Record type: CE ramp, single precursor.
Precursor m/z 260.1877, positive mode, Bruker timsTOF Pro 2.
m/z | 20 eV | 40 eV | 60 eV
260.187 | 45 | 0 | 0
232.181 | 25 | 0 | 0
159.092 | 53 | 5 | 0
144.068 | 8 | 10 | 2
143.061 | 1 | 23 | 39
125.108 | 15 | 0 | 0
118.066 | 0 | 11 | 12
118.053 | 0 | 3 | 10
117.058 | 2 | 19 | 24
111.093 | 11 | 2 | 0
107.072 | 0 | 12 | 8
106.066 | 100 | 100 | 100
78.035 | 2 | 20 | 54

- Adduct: [M+H]+
- Peak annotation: 106.066 C7H8N+, 78.035 C5H4N+
- What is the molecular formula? C14H21N5
- Structure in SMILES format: n1ccccc1C(C)n1cc(CN(C)C(C)C)nn1
